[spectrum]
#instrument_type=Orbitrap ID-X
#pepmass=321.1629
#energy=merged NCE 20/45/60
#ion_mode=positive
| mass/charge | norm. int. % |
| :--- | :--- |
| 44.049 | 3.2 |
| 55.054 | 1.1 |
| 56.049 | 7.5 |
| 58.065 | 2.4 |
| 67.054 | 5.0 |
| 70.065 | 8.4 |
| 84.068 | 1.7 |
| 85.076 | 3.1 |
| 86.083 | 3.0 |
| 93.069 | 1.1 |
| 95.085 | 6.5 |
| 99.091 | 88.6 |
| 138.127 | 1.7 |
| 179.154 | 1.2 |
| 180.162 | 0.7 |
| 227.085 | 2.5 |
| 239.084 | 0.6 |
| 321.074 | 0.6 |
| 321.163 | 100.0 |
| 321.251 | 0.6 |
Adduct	[M+H]+
Formula	C17H24N2O2S
Precursor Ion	C17H25N2O2S+
Fragments	99.091 C5H11N2+; 95.085 C7H11+; 86.083 C4H10N2+; 85.076 C4H9N2+; 70.065 C4H8N+; 67.054 C5H7+; 56.049 C3H6N+; 44.049 C2H6N+
Smiles	O=S(=O)(c1ccccc1)N1CCN(CC2CC=CCC2)CC1
Name	1-(cyclohex-3-en-1-ylmethyl)-4-(phenylsulfonyl)piperazine
